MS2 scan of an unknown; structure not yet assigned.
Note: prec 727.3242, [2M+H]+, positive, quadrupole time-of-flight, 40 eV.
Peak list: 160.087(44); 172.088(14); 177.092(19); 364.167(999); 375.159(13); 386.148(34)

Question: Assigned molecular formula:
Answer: C21H21N3O3
Question: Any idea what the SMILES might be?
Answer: CC1(C)Cc2cccc(OCC(=O)Nc3ccc(-n4cccn4)cc3)c2O1
